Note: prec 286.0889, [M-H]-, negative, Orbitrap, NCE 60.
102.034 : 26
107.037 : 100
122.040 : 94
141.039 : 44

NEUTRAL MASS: 287.0969
FORMULA: C13H15F2NO4
PRECURSOR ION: C13H14F2NO4-
SMILES: CC(C)(C)OC(=O)Nc1ccc(C(F)(F)C(=O)O)cc1
